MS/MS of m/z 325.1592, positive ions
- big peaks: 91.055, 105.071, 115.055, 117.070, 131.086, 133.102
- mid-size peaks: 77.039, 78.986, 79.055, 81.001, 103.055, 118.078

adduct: [M+H]+
formula: C16H24N2O3S
diagnostic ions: 91.055 = benzyl/tropylium; 77.039 = phenyl
smiles: Cc1cccc(C)c1C(C)NC(=O)N1CCC(S(C)(=O)=O)C1
instrument: Bruker timsTOF Pro 2
collision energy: 60 eV
ccs: 174.4
